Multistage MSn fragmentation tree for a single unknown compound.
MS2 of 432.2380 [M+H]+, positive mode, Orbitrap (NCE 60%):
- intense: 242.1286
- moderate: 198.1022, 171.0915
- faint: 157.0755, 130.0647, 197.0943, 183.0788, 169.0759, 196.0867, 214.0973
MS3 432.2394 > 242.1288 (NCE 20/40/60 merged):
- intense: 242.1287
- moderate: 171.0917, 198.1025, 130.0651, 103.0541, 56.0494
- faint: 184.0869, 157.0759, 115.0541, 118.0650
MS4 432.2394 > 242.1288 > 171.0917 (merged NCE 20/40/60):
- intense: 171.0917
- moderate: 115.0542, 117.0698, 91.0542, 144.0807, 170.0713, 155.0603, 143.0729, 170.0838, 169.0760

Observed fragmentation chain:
C25H30N5O2+ -(C11H14N2O)-> C14H16N3O+ -(C3H5NO)-> C11H11N2+
Q: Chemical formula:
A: C25H29N5O2
Q: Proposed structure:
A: O=C(Cn1cc(-c2ccccc2)c(N2CCOCC2)n1)N1CCN(c2ccccc2)CC1
